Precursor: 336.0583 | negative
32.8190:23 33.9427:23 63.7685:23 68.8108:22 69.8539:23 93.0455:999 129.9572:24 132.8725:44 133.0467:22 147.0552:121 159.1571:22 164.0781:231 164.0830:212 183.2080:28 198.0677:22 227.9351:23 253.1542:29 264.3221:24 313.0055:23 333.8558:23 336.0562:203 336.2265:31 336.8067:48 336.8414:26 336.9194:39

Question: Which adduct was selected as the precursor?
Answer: [M-H]-
Question: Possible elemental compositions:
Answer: C15H16ClN3O2S (+1.2 ppm), C14H18Cl2FNO3 (+2.4 ppm), C12H20Cl2F3NS (+3.0 ppm); 94 CHNOPSFCl formulas within 10 ppm
Question: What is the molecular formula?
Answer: C15H16ClN3O2S
Question: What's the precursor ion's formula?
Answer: C15H15ClN3O2S-
Question: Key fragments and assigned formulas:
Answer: 164.0830 C8H10N3O-; 147.0552 C8H7N2O-; 93.0455 C5H5N2-
Question: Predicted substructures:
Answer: amide, pyridine, thiophene, aryl chloride
Question: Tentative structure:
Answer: c1c(Cl)csc1CCC(=O)NCCC(=O)Nc1ccncc1
Question: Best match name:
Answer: 3-(4-chlorothiophen-2-yl)-N-{2-[(pyridin-4-yl)carbamoyl]ethyl}propanamide
Question: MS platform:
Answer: Bruker timsTOF Pro 2
Question: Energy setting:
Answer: stepped 20/40/60 eV
Question: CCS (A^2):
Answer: 186.9
